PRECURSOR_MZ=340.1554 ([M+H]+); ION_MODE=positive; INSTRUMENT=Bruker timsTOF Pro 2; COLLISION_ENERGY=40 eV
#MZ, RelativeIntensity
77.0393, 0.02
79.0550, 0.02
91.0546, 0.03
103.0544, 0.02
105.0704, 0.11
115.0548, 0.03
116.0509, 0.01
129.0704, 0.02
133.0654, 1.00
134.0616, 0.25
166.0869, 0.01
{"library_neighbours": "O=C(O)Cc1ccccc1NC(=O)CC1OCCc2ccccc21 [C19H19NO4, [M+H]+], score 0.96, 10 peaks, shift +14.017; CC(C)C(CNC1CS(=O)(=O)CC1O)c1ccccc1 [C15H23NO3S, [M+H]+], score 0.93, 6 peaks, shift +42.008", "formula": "C20H21NO4", "fragments": "134.0616 C8H8NO+, 133.0654 C9H9O+, 115.0548 C9H7+, 105.0704 C8H9+", "diagnostic_ions": "91.0546 = benzyl/tropylium", "smiles": "C1COC(CC(=O)N(C)c2ccccc2C(=O)OC)c2ccccc21"}
